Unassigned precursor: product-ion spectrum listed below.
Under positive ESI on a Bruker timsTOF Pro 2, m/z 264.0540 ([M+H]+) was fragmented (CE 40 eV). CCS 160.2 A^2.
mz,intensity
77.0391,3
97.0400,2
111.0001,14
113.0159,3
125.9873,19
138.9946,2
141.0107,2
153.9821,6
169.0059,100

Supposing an [M+H]+ ion, M works out to 264.0540 - 1.0073 = 263.0467 Da.
formula_candidates=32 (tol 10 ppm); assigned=C12H10ClN3O2; error=+2.2 ppm; rdbe=9
Fragment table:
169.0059 C8H6ClO2+, loss of C4H5N3
111.0001 C6H4Cl+, loss of C6H7N3O2
Putative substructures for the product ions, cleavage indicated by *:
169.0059 *C(=O)c1ccc(Cl)cc1OC
111.0001 *c1ccc(Cl)cc1*
The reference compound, COc1cc(Cl)ccc1C(=O)Nc1cnccn1, has the formula C12H10ClN3O2.
